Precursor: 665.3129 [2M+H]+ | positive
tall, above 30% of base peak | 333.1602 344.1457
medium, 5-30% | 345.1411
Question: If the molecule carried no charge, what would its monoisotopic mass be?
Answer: 332.1525
Question: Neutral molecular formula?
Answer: C21H20N2O2
Question: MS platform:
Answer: Bruker timsTOF Pro 2
Question: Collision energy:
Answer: 20/40 eV combined
Question: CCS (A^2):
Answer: 236.9
